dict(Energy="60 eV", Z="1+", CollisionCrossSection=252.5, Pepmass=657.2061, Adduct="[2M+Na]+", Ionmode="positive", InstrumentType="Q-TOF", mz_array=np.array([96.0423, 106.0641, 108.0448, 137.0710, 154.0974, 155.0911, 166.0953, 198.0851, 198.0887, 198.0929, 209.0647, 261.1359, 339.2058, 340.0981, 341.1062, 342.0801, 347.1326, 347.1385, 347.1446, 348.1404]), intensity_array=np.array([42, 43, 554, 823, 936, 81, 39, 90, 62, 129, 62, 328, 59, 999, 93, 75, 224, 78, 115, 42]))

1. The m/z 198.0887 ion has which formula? C11H13NNaO+
2. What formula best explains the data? C17H19NO3S
3. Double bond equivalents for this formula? 9
4. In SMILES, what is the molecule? c1cc(C(=O)NCC(CC)(C(=O)O)c2ccccc2)sc1C
